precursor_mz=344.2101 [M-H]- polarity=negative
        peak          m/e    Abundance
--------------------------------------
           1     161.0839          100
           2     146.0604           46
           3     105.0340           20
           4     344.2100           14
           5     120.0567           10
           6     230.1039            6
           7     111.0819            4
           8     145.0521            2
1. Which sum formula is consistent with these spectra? C18H27N5O2
2. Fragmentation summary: 230.1039 C11H12N5O-, 161.0839 C8H9N4-, 111.0819 C7H11O-
3. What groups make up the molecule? urea, pyridine, pyrazole
4. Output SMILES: Cc1nn(C)c2ncc(NC(=O)NCCOC3CCCCC3C)cc12
5. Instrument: Bruker timsTOF Pro 2
6. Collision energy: stepped 20/40/60 eV
7. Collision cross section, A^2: 192.7
